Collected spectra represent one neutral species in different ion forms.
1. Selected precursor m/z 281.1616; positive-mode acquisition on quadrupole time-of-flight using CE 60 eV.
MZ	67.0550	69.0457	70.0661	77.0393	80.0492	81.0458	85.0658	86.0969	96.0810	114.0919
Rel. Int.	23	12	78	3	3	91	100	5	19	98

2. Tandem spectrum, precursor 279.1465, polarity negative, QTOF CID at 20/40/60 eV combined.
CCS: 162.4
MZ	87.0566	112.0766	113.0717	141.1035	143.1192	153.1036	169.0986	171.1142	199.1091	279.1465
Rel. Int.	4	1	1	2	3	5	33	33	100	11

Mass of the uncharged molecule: 280.1543 from 281.1616 as [M+H]+; 280.1538 from 279.1465 as [M-H]-.
- Assigned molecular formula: C13H20N4O3
- Assigned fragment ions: from the [M+H]+ precursor, 114.0919 C6H12NO+, 85.0658 C5H9O+, 81.0458 C4H5N2+, 70.0661 C4H8N+, 67.0550 C5H7+
- Annotation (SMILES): CN(Cc1ncc[nH]1)C(=O)CN1CCCCC(O)C1=O
- Annotated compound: 2-(3-hydroxy-2-oxoazepan-1-yl)-N-[(1H-imidazol-2-yl)methyl]-N-methylacetamide
